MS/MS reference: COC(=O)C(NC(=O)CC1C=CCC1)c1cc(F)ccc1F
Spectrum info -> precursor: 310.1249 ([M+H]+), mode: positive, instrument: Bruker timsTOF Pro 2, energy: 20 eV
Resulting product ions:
Major [> 30 %]: 202.0678 [C9H10F2NO2+]
Moderate [5–30 %]: 142.0467 [C7H6F2N+], 157.0465 [C8H7F2O+], 185.0413 [C9H7F2O2+], 310.1260 [C16H18F2NO3+]
Minor [≤ 5 %]: 109.0655, 250.1037 [C14H14F2NO+]
CCS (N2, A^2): 167.4
